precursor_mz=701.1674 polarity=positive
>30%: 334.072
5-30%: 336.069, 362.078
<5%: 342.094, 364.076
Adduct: [2M+Na]+
Formula: C17H14ClN5O
Precursor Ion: C34H28Cl2N10NaO2+
Rdbe: 13
Instrument: Bruker timsTOF Pro 2
Collision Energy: 40 eV
Ccs: 289.9
